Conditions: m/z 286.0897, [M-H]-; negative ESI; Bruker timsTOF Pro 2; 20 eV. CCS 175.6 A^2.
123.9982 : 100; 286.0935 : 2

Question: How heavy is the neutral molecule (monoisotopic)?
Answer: 287.0980
Question: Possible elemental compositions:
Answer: C11H18ClN5S (-0.6 ppm), C16H17NO2S (-3.6 ppm), C9H17N7S2 (-6.0 ppm); 33 CHNOPSFCl formulas within 10 ppm
Question: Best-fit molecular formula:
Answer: C16H17NO2S
Question: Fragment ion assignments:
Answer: 123.9982 C6H4OS-
Question: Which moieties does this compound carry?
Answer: amide; phenol; thioether; benzene ring
Question: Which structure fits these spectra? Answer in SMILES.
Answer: CN(C)C(=O)c1cccc(CSc2ccc(O)cc2)c1
